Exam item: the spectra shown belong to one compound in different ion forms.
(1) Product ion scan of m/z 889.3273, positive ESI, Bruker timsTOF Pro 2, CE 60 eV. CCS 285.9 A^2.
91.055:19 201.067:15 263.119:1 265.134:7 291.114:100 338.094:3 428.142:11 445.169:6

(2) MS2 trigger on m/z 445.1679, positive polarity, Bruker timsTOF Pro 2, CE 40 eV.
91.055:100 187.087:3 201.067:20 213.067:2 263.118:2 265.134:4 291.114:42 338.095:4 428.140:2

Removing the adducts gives 444.1600 from 889.3273 as [2M+H]+, 444.1606 from 445.1679 as [M+H]+.
What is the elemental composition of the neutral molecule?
C25H21FN4O3
Can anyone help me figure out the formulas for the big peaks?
from the [2M+H]+ precursor, 91.055 C7H7+
Structure, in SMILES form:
COc1cccc(-c2nn(Cc3ccccc3)cc2C(=O)Nc2ccc(F)c(C(N)=O)c2)c1
